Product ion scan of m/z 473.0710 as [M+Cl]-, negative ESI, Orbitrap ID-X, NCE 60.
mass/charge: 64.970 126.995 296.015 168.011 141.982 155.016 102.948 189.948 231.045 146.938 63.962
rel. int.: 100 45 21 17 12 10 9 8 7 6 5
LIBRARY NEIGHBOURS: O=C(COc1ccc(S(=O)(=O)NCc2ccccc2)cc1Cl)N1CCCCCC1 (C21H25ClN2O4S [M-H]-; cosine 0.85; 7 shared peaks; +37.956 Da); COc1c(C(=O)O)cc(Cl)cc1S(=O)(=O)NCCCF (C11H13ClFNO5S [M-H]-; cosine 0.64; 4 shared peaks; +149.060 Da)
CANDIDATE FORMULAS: C20H23ClN2O5S (0.0 ppm), C23H19ClF4O2 (+1.4 ppm), C11H24Cl2N6O8 (-3.8 ppm), C19H28Cl2O5S (-4.2 ppm); 153 CHNOPSFCl formulas within 5 ppm
FORMULA: C20H23ClN2O5S
PRECURSOR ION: C20H23Cl2N2O5S-
FRAGMENTS: 296.015 C13H11ClNO3S-; 126.995 C6H4ClO-; 64.970 HO2S-; 63.962 O2S-
GROUPS: amide, sulfonamide, benzene ring, aryl chloride
SMILES: O=C(COc1ccc(S(=O)(=O)NCc2ccccc2)cc1Cl)NCC1CCCO1
